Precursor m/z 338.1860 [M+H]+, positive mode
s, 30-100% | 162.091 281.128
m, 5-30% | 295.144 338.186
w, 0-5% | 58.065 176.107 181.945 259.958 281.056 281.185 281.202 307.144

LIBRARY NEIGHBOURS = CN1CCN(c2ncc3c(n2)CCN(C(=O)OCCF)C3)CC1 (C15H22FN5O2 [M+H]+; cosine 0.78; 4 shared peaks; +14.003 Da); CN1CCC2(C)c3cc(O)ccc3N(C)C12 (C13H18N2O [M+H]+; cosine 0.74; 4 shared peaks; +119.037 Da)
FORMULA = C20H23N3O2
FRAGMENTS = 295.144 C18H19N2O2+, 281.128 C17H17N2O2+, 176.107 C11H14NO+, 162.091 C10H12NO+
SMILES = CN1CCC2(C)c3cc(OC(=O)Nc4ccccc4)ccc3N(C)C12
NAME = Phenserine
INSTRUMENT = Orbitrap ID-X
COLLISION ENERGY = 15% (normalized)
